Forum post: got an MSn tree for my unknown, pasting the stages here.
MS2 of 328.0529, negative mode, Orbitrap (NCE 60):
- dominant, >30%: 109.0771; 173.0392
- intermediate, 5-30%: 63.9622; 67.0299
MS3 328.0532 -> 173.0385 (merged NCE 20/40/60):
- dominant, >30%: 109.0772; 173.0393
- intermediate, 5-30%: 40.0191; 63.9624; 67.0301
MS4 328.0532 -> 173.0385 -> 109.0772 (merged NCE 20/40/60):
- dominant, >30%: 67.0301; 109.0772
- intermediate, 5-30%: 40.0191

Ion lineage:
C13H15ClN3O3S- -(C7H6ClNO)-> C6H9N2O2S- -(O2S)-> C6H9N2-
- Which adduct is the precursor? [M-H]-
- MolecularFormula: C13H16ClN3O3S
- Proposed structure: COc1ccc(NS(=O)(=O)c2cn(C(C)C)cn2)cc1Cl
